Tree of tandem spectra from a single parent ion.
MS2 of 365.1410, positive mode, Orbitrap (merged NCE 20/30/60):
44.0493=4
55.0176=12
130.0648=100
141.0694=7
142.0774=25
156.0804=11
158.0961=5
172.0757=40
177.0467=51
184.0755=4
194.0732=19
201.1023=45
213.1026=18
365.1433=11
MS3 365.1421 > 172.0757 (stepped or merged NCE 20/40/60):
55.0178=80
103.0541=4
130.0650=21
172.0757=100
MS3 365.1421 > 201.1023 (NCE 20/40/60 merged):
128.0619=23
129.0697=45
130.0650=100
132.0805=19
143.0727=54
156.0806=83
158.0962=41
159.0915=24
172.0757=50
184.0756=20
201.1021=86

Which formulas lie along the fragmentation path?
C22H22ClN2O+ -(C11H12ClN)-> C11H10NO+
C22H22ClN2O+ -(C10H9Cl)-> C12H13N2O+
1. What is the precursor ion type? [M+H-H2O]+
2. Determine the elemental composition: C22H23ClN2O2
3. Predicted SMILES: O=C(CCc1c[nH]c2ccccc12)N1CCC(O)(c2ccc(Cl)cc2)CC1
4. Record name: 1-[4-(4-chlorophenyl)-4-hydroxypiperidin-1-yl]-3-(1H-indol-3-yl)propan-1-one
